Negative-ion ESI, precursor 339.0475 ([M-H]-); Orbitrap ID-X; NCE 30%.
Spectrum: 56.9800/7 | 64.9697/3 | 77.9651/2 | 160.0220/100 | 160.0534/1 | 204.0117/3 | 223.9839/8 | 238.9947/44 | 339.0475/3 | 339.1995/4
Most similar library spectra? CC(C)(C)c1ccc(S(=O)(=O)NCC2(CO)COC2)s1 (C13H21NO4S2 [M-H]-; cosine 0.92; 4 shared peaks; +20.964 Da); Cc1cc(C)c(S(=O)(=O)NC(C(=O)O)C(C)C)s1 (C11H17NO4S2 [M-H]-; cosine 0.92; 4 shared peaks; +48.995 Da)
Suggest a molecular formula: C14H16N2O4S2
Exercise: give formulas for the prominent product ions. 238.9947 C9H7N2O2S2-, 223.9839 C9H6NO2S2-, 160.0220 C9H6NS-, 64.9697 HO2S-
Annotation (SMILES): CC(C)C(NS(=O)(=O)c1cnc(-c2ccccc2)s1)C(=O)O
